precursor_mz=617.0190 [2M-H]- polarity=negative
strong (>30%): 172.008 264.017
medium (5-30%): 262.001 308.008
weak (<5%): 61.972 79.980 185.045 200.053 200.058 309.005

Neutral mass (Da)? 309.0129
Molecular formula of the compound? C13H11NO4S2
Annotate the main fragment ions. 262.001 C12H8NO2S2-; 79.980 H2NO2S-
SMILES: NS(=O)(=O)c1ccc(Sc2ccccc2C(=O)O)cc1
MS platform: Bruker timsTOF Pro 2
CE: 40 eV
CCS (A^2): 223.5
